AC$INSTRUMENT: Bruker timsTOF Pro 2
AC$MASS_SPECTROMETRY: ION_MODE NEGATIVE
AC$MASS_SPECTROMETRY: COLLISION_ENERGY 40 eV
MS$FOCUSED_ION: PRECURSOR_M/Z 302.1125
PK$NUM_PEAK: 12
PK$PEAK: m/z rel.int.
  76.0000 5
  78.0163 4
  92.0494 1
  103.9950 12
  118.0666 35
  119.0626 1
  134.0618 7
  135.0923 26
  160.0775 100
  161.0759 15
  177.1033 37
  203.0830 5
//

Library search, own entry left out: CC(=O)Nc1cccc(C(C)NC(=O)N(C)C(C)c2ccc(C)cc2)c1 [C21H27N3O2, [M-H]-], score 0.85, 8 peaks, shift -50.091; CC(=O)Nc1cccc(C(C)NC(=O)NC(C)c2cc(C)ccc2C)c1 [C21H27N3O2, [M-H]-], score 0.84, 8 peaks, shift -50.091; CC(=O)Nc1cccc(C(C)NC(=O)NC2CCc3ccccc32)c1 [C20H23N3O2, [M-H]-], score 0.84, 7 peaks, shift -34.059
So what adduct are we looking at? [M-H]-
What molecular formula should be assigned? C13H16F3N3O2
Output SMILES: CC(=O)Nc1cccc(C(C)NC(=O)NCC(F)(F)F)c1
